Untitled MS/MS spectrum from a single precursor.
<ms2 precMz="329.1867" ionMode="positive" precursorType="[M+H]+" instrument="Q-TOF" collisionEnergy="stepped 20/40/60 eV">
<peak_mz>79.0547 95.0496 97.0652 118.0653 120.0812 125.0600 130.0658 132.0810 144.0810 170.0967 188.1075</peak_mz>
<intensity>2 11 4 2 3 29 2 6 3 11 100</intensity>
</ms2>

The [M+H]+ assignment implies a neutral mass of 329.1867 - 1.0073 = 328.1794 Da.
Only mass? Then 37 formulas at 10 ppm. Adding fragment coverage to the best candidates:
C12H24N8OS +0.1 ppm, 77%
C19H24N2O3 +2.2 ppm, 100%
C13H25N6O2P +5.4 ppm, 93%
C12H21FN8O2 +6.9 ppm, 93%
C14H22F2N6O -8.8 ppm, 77%
Formula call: C19H24N2O3 | +2.2 ppm | RDBE 9
Main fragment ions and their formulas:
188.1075 C12H14NO+, loss of C7H11NO2
170.0967 C12H12N+, loss of C7H13NO3
132.0810 C9H10N+, loss of C10H15NO3
125.0600 C7H9O2+, loss of C12H16N2O
95.0496 C6H7O+, loss of C13H18N2O2
Verdict: COCC(NC(C)c1cccc(N2CCCC2=O)c1)c1ccco1 (formula C19H24N2O3).
